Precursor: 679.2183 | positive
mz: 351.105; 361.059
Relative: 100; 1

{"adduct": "[2M+Na]+", "formula": "C14H15F3N4O2", "precursor_ion": "C28H30F6N8NaO4+", "instrument": "Bruker timsTOF Pro 2", "collision_energy": "stepped 20/40/60 eV", "ccs": "248.9"}
